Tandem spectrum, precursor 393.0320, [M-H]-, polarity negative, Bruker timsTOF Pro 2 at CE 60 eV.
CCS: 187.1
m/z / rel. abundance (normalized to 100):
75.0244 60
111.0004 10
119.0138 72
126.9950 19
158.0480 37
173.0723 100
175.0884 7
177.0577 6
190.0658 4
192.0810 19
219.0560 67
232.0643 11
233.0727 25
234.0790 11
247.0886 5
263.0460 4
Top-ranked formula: C17H15ClN2O5S. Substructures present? carboxylic acid, lactam, aniline nitrogen, sulfonamide, benzene ring, aryl chloride. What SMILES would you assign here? CN1CCc2c(NS(=O)(=O)c3ccc(C(=O)O)cc3Cl)cccc2C1=O.
